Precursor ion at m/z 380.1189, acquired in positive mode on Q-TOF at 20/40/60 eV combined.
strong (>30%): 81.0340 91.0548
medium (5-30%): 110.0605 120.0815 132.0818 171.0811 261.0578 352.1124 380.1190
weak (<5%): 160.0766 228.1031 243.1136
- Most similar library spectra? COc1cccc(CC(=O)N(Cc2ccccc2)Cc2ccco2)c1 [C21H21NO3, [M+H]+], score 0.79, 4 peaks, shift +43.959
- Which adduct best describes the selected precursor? [M+H]+
- What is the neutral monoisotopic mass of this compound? 379.1103
- Give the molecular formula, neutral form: C19H17N5O2S
- Which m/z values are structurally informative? 91.0548 = benzyl/tropylium
- Predicted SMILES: O=C(Cn1nnc(-c2cccs2)n1)N(Cc1ccccc1)Cc1ccco1
